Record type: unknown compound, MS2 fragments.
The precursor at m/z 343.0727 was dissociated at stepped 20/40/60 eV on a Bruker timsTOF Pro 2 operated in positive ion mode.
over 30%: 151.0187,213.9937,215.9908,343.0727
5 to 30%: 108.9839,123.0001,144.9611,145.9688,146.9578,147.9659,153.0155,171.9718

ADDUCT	[M+H]+
FORMULA	C14H16Cl2N4O2
NAME	1-(2,3-dichlorophenyl)-N-(2-hydroxy-3-methylbutyl)-1H-1,2,3-triazole-5-carboxamide
SMILES	n1ncc(C(=O)NCC(O)C(C)C)n1-c1cccc(Cl)c1Cl
